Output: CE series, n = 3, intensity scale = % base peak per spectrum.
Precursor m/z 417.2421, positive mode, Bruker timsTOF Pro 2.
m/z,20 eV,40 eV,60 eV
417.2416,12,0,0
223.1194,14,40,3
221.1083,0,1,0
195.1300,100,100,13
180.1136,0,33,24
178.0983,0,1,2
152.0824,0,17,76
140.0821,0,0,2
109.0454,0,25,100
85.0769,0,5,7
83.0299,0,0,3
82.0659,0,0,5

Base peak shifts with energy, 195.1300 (C11H16FN2+) first, then 109.0454 (C7H6F+) at the top of the ramp.
1. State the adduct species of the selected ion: [M+H]+
2. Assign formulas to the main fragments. 223.1194 C10H15N4O2+, 195.1300 C11H16FN2+, 180.1136 C9H14N3O+, 152.0824 C7H10N3O+, 109.0454 C7H6F+
3. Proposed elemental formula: C21H29FN6O2
4. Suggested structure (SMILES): O=C(NCCCn1nc2n(c1=O)CCCC2)N1CCN(Cc2ccccc2F)CC1
